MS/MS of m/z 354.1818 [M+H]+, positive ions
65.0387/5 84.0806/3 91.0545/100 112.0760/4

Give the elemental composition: C20H23N3O3
Substructure-indicative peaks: 91.0545 = benzyl/tropylium, 84.0806 = tetrahydropyridinium (piperidine type)
What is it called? N-{[2-(benzyloxy)pyridin-4-yl]methyl}-1-methyl-6-oxopiperidine-2-carboxamide
SMILES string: CN1C(=O)CCCC1C(=O)NCc1ccnc(OCc2ccccc2)c1
MS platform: Bruker timsTOF Pro 2
Collision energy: 60 eV
CCS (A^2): 187.0
